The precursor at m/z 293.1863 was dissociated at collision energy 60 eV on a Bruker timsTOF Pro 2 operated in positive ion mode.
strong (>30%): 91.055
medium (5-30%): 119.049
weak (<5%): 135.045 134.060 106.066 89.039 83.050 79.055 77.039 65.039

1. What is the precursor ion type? [M+H]+
2. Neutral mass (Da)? 292.1787
3. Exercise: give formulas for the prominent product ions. 119.049 C8H7O+, 91.055 C7H7+, 65.039 C5H5+
4. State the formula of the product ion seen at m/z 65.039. C5H5+
5. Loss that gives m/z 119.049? C8H18N2O2
6. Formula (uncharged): C16H24N2O3
7. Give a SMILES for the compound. CN(C)Cc1cccc(C(=O)NCC2CCC(CO)O2)c1
